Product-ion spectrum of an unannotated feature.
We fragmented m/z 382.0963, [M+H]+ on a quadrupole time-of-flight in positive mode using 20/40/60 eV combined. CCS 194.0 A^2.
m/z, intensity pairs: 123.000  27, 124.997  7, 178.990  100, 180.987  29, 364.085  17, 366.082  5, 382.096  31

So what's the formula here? C20H16ClN3O3. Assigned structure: Cc1c(NC(=O)c2cc3cc(Cl)ccc3o2)c(=O)n(-c2ccccc2)n1C.
